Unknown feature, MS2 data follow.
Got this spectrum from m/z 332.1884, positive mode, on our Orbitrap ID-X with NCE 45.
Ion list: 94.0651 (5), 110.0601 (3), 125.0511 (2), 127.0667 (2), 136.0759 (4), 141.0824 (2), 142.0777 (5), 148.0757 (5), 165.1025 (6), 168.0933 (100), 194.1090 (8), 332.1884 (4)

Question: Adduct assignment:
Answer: [M+H]+
Question: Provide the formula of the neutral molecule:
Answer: C17H22FN5O
Question: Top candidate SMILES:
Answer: c1c(CN2CCN(c3nc(C)nc(C)c3F)CC2)ccn(C)c1=O
